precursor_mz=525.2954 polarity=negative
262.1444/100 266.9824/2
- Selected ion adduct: [2M-H]-
- What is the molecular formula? C15H21NO3
- Fragment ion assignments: 262.1444 C15H20NO3-
- Instrument: Bruker timsTOF Pro 2
- Which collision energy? 40 eV
- CCS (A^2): 230.6
